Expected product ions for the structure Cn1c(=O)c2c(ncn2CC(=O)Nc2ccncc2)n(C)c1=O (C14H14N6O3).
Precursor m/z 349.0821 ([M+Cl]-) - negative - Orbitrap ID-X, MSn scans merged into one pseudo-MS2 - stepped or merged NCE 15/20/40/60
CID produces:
65.9984	7
79.0175	8
79.0301	9
94.0411	7
107.0125	3
122.0360	20
135.0074	5
135.0312	4	C5H3N4O-
136.0516	23
164.0339	30
179.0574	100	C7H7N4O2-
193.0729	5	C8H9N4O2-
313.1052	62	C14H13N6O3-
